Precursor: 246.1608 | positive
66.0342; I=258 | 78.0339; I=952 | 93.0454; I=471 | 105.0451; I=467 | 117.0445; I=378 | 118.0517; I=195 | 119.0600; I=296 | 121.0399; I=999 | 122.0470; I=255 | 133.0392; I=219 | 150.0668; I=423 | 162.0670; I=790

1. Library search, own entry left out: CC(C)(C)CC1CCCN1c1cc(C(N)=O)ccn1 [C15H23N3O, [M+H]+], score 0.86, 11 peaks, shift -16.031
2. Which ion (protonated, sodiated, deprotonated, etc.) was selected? [M+H]+
3. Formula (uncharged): C14H19N3O
4. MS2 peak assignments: 162.0670 C8H8N3O+; 150.0668 C7H8N3O+; 133.0392 C7H5N2O+; 121.0399 C6H5N2O+; 105.0451 C6H5N2+; 93.0454 C5H5N2+; 78.0339 C5H4N+; 66.0342 C4H4N+
5. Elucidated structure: NC(=O)c1ccnc(N(CC2CC2)CC2CC2)c1
6. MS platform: Bruker timsTOF Pro 2
7. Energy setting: 60 eV
8. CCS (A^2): 159.5
